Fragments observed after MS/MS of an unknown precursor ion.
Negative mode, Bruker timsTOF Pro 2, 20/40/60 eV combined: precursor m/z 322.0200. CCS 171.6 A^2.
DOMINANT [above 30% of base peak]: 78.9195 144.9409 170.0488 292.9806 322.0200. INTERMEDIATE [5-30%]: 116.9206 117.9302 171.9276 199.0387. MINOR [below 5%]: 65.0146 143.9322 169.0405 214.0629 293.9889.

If [M-H]- is correct, the neutral compound is 322.0200 + 1.0073 = 323.0273 Da.
Allowing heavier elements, C13H14BrN3O2 fits at +1.0 ppm (RDBE 8).
Top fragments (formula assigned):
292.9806 C11H8BrN3O2-, loss of C2H5
171.9276 C4HBrN2O-, loss of C9H12NO
144.9409 C3H2BrN2-, loss of C10H11NO2
78.9195 Br-, loss of C13H13N3O2; bromide
65.0146 C3HN2-, loss of C10H12BrNO2
Structure: CCOc1ccc(NC(=O)c2[nH]ncc2Br)cc1C (C13H14BrN3O2).
